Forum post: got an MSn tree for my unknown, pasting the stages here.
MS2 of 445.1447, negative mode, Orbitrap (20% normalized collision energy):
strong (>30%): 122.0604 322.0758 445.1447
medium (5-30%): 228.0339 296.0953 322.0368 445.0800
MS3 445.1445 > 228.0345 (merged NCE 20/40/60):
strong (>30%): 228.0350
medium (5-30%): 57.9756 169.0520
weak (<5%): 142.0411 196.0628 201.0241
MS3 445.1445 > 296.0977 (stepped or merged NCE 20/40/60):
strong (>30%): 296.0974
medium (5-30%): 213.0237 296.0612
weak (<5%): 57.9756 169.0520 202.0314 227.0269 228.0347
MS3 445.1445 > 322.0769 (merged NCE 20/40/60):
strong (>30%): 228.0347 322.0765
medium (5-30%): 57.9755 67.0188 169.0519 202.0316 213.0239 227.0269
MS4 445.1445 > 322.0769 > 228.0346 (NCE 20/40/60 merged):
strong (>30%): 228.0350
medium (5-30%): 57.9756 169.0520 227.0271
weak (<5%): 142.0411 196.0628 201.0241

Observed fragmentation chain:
C23H21N6O2S- -(C13H15NO2)-> C10H6N5S-
C23H21N6O2S- -(C8H7NO2)-> C15H14N5S-
C23H21N6O2S- -(C7H9NO)-> C16H12N5OS- -(C6H6O)-> C10H6N5S-
1. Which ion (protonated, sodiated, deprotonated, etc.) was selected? [M-H]-
2. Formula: C23H22N6O2S
3. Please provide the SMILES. COc1cccc(NC(=O)C2CCN(c3nc4ccc(-c5cncnc5)nc4s3)CC2)c1
4. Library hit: N-(3-METHOXYPHENYL)-1-[5-(PYRIMIDIN-5-YL)-[1,3]THIAZOLO[5,4-B]PYRIDIN-2-YL]PIPERIDINE-4-CARBOXAMIDE
